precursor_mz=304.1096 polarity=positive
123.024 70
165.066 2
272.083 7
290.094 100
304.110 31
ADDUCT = [M+H]+
FORMULA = C15H14FN3O3
FRAGMENTS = 290.094 C14H13FN3O3+; 272.083 C14H11FN3O2+; 123.024 C7H4FO+
NEUTRAL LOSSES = CH4O (methanol) to 272.083
SMILES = COC(=O)c1n[nH]c2c1CN(C(=O)c1ccccc1F)CC2
INSTRUMENT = Orbitrap ID-X
COLLISION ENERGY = 20% (normalized)
